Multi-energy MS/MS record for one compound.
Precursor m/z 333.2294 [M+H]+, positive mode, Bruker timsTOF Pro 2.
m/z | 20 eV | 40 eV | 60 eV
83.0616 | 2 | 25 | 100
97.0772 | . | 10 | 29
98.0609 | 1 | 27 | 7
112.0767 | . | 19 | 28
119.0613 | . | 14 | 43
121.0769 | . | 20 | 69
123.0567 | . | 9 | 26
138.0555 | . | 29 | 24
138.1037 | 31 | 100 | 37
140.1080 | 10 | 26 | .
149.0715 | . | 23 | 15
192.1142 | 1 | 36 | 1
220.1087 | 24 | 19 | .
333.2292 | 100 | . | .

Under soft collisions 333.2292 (C18H29N4O2+) leads; under hard collisions 83.0616 (C4H7N2+) leads.
Determine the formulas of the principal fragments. 220.1087 C11H14N3O2+, 192.1142 C10H14N3O+, 149.0715 C8H9N2O+, 140.1080 C8H14NO+, 138.1037 C7H12N3+, 138.0555 C7H8NO2+, 121.0769 C7H9N2+, 119.0613 C7H7N2+. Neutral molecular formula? C18H28N4O2. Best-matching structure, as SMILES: CCCN(CC1CC1)C(=O)C1CC(=O)N(CC)C1c1nccn1C.
